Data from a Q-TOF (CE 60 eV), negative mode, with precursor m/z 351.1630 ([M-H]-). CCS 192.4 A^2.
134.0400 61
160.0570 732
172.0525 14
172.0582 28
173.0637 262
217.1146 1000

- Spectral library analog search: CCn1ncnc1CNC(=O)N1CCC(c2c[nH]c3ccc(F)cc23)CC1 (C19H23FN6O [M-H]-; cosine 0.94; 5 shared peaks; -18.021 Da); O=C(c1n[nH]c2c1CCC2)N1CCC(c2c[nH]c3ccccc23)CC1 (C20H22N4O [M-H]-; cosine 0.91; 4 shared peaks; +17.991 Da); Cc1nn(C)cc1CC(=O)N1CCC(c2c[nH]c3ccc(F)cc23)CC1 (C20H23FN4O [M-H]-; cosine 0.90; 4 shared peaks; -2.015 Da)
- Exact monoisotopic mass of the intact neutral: 352.1699
- Elemental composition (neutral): C20H21FN4O
- Compound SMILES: O=C(c1n[nH]c2c1CCC2)N1CCC(c2c[nH]c3ccc(F)cc23)CC1
